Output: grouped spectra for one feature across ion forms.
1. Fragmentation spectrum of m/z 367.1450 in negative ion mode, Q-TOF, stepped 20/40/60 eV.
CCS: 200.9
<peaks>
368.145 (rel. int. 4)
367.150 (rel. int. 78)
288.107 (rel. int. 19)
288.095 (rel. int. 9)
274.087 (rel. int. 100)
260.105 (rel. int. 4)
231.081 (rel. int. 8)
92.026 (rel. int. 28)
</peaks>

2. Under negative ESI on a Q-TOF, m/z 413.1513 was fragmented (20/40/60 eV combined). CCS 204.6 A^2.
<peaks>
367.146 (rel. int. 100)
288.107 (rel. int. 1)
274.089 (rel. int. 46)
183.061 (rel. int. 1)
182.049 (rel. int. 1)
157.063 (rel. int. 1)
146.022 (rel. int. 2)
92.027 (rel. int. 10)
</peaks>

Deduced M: 368.1523 from 367.1450 as [M-H]-; 368.1531 from 413.1513 as [M+HCOO]-.
Q: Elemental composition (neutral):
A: C24H20N2O2
Q: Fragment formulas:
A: from the [M+HCOO]- precursor, 367.146 C24H19N2O2-, 274.089 C18H12NO2-, 92.027 C6H4O-
Q: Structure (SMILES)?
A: c1ccncc1COc1cccc(C(=O)NCc2ccc3ccccc3c2)c1
